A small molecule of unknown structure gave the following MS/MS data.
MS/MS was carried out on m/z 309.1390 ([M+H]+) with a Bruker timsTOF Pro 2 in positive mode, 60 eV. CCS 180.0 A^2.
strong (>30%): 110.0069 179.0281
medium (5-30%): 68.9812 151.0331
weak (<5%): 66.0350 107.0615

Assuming [M+H]+, subtracting the adduct gives 309.1390 - 1.0073 = 308.1317 Da for the neutral.
Q: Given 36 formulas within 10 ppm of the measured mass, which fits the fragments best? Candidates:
C14H20N4O2S +3.3 ppm, 100%
C9H21ClN8S +6.1 ppm, 96%
C11H18F2N4O4 +6.9 ppm, 96%
C9H18F2N8S -8.4 ppm, 100%
C14H20N4O2S or C9H18F2N8S? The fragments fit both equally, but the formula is C14H20N4O2S (+3.3 ppm, RDBE 7).
The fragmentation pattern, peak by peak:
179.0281 C8H7N2OS+, loss of C6H14N2O
151.0331 C7H7N2S+, loss of C7H14N2O2
66.0350 C4H4N+, loss of C10H17N3O2S
Which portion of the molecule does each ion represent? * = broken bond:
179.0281 *C(=O)c1cc2c(C)nn(C)c2s1
151.0331 *c1cc2c(C)nn(C)c2s1
The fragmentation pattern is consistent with Cc1nn(C)c2sc(C(=O)N3CCN(CCO)CC3)cc12, formula C14H20N4O2S.
